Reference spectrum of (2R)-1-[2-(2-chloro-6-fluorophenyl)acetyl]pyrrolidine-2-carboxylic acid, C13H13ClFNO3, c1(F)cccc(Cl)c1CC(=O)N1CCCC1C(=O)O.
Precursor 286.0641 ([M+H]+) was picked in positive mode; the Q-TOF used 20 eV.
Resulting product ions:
Abundant (above 30% of base peak): m/z 70.066	116.072	143.007	240.059	286.065
Low abundance (below 5%): m/z 171.002
Ion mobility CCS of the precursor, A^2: 155.6
